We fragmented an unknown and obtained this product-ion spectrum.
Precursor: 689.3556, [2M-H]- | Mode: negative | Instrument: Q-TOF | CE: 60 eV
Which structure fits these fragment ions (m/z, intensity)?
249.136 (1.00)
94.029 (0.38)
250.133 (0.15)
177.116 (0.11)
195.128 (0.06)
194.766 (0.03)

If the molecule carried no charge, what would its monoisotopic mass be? 345.1801
What's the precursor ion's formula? C34H45N10O6-
The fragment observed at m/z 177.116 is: C9H13N4-
Anyone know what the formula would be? C17H23N5O3
Which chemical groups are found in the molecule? amide; pyridine; morpholine
Enter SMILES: CCCc1n[nH]c(C2CN(C(=O)CCn3ccccc3=O)CCO2)n1
